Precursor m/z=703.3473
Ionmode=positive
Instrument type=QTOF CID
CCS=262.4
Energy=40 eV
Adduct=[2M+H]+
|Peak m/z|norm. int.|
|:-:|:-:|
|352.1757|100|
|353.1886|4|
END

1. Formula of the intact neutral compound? C19H21N5O2
2. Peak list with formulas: 352.1757 C19H22N5O2+
